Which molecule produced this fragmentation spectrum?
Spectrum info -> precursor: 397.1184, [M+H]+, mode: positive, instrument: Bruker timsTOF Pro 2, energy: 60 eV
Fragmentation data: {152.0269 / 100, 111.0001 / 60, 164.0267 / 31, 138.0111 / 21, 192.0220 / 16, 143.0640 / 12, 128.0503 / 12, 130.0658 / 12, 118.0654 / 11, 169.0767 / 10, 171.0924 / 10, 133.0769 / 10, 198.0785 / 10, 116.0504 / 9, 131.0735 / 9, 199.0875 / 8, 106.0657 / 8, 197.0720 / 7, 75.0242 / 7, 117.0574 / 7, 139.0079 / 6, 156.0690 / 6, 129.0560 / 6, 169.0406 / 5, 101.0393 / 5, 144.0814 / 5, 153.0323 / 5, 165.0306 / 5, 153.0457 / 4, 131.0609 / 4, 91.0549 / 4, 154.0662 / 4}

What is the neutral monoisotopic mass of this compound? 396.1102. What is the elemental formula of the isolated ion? C19H18ClN6O2+. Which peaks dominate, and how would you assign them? 133.0769 C8H9N2+; 131.0735 C9H9N+; 130.0658 C9H8N+; 128.0503 C9H6N+; 118.0654 C8H8N+; 116.0504 C8H6N+; 111.0001 C6H4Cl+; 106.0657 C7H8N+. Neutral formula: C19H17ClN6O2. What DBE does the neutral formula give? 14. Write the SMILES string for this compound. N1(C(N)=O)CCc2ccc(NC(=O)c3nnn(-c4ccccc4Cl)c3C)cc21.
